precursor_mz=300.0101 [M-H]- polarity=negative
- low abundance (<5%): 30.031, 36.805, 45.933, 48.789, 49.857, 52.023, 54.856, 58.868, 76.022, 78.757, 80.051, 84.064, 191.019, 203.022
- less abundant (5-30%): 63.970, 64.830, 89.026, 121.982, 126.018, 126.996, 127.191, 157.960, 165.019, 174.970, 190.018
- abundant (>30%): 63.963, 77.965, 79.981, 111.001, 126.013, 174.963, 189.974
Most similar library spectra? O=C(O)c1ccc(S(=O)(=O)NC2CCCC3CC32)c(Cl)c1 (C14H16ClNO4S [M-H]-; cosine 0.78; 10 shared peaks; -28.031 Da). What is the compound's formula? C12H12ClNO4S. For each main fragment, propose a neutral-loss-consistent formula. 189.974 C6H5ClNO2S-, 174.963 C6H4ClO2S-, 157.960 C6H3ClOS-, 126.996 C6H4ClO-, 111.001 C6H4Cl-, 79.981 H2NO2S-, 77.965 NO2S-, 63.963 O2S-. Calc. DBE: 7. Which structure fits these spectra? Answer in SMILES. O=C(O)c1ccc(Cl)cc1S(=O)(=O)NC1C=CCC1. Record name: 4-chloro-2-[(cyclopent-2-en-1-yl)sulfamoyl]benzoic acid. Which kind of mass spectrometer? Bruker timsTOF Pro 2. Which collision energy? 60 eV. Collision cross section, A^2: 232.8.
